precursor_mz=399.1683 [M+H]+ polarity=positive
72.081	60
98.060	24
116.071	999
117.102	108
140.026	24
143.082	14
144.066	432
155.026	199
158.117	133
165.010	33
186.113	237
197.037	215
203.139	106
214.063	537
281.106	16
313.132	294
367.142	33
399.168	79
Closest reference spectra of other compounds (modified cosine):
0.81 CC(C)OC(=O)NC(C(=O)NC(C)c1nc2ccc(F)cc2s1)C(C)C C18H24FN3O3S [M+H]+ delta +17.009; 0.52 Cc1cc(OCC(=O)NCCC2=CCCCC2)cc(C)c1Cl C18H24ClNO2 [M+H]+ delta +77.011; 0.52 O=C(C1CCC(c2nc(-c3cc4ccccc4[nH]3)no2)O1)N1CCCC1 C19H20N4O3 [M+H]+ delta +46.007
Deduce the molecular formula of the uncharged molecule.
C19H27ClN2O5
Precursor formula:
C19H28ClN2O5+
What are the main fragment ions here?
313.132 C15H22ClN2O3+; 214.063 C10H13ClNO2+; 197.037 C10H10ClO2+; 186.113 C9H16NO3+; 158.117 C8H16NO2+; 155.026 C8H8ClO+; 144.066 C6H10NO3+; 116.071 C5H10NO2+
Do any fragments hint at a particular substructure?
72.081 = valine immonium
So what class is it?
Peptidomimetics / Hybrid peptides
Resolved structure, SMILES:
COC(=O)CC(NC(=O)C(NC(=O)OC(C)C)C(C)C)c1ccc(Cl)cc1
Known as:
(S,S)-Valifenalate
Instrument:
Orbitrap ID-X
Collision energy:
15% (normalized)
